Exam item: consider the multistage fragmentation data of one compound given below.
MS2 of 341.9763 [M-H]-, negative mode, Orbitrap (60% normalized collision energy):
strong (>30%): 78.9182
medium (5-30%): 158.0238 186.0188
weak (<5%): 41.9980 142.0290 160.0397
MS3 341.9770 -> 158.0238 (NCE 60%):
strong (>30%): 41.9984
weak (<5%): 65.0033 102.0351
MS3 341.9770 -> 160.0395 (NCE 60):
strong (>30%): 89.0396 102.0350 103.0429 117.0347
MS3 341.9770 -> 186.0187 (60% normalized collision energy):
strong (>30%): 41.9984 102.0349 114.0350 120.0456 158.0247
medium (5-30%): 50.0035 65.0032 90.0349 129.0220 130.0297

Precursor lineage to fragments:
C16H9BrNO3- -(C7H5BrO)-> C9H4NO2-
C16H9BrNO3- -(C7H3BrO)-> C9H6NO2-
C16H9BrNO3- -(C6H5Br)-> C10H4NO3-
{"formula": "C16H10BrNO3", "name": "3-bromo-N-(2-oxo-2H-chromen-6-yl)benzamide", "smiles": "O=C(Nc1ccc2oc(=O)ccc2c1)c1cccc(Br)c1"}
